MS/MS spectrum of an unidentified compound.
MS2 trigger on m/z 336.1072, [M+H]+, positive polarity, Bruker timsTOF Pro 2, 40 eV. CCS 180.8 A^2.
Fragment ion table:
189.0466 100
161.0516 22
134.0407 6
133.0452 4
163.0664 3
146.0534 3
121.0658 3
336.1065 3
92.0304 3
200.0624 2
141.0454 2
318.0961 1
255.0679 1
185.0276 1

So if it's [M+H]+, the molecule itself is 336.1072 - 1.0073 = 335.0999 Da.
formula_candidates=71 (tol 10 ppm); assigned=C15H12F3N5O; error=+1.6 ppm; rdbe=11
Which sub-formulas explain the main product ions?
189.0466 C10H6FN2O+, loss of C5H7F2N3
163.0664 C9H8FN2+, loss of C6H5F2N3O
Each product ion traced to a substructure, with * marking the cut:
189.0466 *C(=O)c1ccc(-n2cccn2)c(F)c1
163.0664 *c1ccc(-n2cccn2)c(F)c1
With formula C15H12F3N5O, the structure that explains the spectrum is O=C(Nc1cnn(CC(F)F)c1)c1ccc(-n2cccn2)c(F)c1.
